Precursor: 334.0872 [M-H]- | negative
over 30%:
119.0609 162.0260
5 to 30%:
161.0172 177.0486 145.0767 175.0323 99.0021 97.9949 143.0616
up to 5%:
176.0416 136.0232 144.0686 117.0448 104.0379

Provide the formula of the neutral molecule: C15H17N3O4S
Enter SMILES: Cc1cc(C(=O)N2CCOCC2C(=O)O)c(C)n1-c1nccs1
MS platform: Bruker timsTOF Pro 2
Collision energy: 60 eV
CCS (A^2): 182.6
